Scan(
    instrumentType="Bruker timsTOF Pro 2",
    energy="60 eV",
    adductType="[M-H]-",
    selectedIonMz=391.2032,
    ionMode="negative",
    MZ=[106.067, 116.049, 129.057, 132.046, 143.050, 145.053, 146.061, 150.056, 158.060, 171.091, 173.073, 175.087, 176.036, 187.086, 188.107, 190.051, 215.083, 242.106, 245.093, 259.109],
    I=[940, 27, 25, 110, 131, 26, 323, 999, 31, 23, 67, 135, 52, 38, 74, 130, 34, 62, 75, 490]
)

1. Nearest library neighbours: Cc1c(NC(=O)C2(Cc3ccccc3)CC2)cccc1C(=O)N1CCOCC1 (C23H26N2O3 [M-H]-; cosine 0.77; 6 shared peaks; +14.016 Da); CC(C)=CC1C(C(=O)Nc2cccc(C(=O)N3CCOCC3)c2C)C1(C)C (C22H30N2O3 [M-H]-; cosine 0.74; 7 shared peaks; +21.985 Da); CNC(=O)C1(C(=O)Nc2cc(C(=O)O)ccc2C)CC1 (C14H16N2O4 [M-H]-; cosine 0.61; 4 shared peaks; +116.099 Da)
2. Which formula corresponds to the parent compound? C24H28N2O3
3. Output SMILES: c1ccc2c(c1)CCCC2CC(=O)Nc1cccc(C(=O)N2CCOCC2)c1C
